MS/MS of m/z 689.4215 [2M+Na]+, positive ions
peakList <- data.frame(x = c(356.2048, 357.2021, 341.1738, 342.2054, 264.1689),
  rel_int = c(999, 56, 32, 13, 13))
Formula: C17H27N5O2
Smiles: CN(CCC(=O)N1CCOCC1)C1CCCN(c2cccnn2)C1
Name: 3-{methyl[1-(pyridazin-3-yl)piperidin-3-yl]amino}-1-(morpholin-4-yl)propan-1-one
Instrument: Bruker timsTOF Pro 2
Collision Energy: 20 eV
Ccs: 255.4
